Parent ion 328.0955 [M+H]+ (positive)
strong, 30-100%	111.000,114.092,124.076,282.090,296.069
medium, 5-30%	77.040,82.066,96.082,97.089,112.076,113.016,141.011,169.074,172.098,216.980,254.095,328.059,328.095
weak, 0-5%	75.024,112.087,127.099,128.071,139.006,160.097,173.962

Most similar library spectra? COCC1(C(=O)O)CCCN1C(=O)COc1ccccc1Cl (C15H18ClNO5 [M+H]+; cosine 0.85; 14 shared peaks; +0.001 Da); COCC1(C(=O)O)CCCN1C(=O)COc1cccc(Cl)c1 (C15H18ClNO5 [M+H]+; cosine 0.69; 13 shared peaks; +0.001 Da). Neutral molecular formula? C15H18ClNO5. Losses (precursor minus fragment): CH4O (methanol) to 296.069, CH2O2 (formic acid (or H2O + CO)) to 282.090. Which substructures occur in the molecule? carboxylic acid, amide, methoxy, benzene ring, pyrrolidine, aryl chloride. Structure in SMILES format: O=C(COc1ccc(Cl)cc1)N1CCCC1(COC)C(=O)O. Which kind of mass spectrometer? Bruker timsTOF Pro 2. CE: stepped 20/40/60 eV. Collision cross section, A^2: 173.8.
